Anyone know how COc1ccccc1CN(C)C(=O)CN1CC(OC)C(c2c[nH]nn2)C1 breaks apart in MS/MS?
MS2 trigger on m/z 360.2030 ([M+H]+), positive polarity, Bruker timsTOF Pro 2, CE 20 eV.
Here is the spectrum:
peak 121.065 19, peak 181.109 80, peak 238.131 6, peak 315.170 2, peak 360.203 100
